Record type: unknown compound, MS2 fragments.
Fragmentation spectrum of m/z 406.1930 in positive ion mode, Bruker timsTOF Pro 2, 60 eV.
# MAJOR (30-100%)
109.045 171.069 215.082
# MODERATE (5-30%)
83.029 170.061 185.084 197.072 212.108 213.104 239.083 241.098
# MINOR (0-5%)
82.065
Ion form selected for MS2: [M+H]+. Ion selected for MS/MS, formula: C24H25FN3O2+. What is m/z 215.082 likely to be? C12H11N2O2+. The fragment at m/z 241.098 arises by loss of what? C10H12FN. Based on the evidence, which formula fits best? C24H24FN3O2. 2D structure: O=C(NC1CCN(Cc2ccccc2F)CC1)c1cccc(Oc2ccncc2)c1.
